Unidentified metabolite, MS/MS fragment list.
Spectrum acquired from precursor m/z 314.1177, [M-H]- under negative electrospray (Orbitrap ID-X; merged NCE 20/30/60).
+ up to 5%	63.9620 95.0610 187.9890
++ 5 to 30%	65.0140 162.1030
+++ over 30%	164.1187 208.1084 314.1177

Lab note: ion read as [M-H]-, so M = 314.1177 + 1.0073 = 315.1250 Da.
Only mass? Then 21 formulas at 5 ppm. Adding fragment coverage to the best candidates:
C16H18ClN5 -0.3 ppm, 58%
C13H21N3O4S -1.0 ppm, 100%
C11H15F2N7O2 -1.8 ppm, 97%
C12H19FN5O2P -3.4 ppm, 97%
C13H19ClFN5O -3.9 ppm, 97%
m/z 63.9620 -> O2S- (from C13H21N3O4S); no match within C11H15F2N7O2.
Best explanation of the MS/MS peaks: C13H21N3O4S (-1.0 ppm, RDBE 5).
Interpretation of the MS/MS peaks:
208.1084 C10H14N3O2-, loss of C3H6O2S
164.1187 C9H14N3-, loss of C4H6O4S
162.1030 C9H12N3-, loss of C4H8O4S
95.0610 C5H7N2-, loss of C8H13NO4S
65.0140 C3HN2-, loss of C10H19NO4S
Annotation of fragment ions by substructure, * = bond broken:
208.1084 *N1CCCC(c2nc(C(=O)O)c(C)[nH]2)C1
164.1187 *c1nc(C2CCCN(*)C2)[nH]c1C
162.1030 *c1nc(C2CCCN(*)C2)[nH]c1C
The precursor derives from 4-methyl-2-[1-(propane-1-sulfonyl)piperidin-3-yl]-1H-imidazole-5-carboxylic acid (C13H21N3O4S), SMILES CCCS(=O)(=O)N1CCCC(c2nc(C(=O)O)c(C)[nH]2)C1.
